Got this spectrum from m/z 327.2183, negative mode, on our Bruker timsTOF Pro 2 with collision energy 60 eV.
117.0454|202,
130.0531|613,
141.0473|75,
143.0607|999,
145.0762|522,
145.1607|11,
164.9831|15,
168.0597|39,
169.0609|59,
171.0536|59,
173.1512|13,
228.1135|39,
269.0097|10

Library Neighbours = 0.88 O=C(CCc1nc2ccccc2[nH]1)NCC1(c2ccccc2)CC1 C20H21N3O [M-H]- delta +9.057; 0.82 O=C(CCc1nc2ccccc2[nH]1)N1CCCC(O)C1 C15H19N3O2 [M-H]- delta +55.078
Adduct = [M-H]-
Candidate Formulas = C18H32O5 (+1.8 ppm), C19H28N4O (-2.2 ppm), C11H30ClFN8 (-3.1 ppm), C22H32S (+9.5 ppm); 16 CHNOPSFCl formulas within 10 ppm
Formula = C19H28N4O
Precursor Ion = C19H27N4O-
Fragments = 145.0762 C9H9N2-, 143.0607 C9H7N2-, 130.0531 C8H6N2-
Rdbe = 8
Groups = amide; tertiary amine; benzene ring; piperidine; imidazole
Smiles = CC(C)N1CCCC(CNC(=O)CCc2nc3ccccc3[nH]2)C1
